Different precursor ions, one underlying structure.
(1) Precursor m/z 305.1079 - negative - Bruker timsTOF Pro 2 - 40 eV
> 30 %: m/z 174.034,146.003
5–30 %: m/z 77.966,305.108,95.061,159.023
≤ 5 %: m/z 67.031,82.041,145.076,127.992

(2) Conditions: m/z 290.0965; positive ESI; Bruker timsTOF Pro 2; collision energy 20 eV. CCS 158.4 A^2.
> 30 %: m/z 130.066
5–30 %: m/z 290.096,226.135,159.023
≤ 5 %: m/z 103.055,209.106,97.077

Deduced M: 306.1152 from 305.1079 as [M-H]-; 306.1158 from 290.0965 as [M+H-NH3]+.
FORMULA: C14H18N4O2S
FRAGMENTS: from the [M+H-NH3]+ precursor, 130.066 C9H8N+; 103.055 C8H7+
SMILES: CCn1nccc1S(=O)(=O)NC1Cc2ccccc2C1N
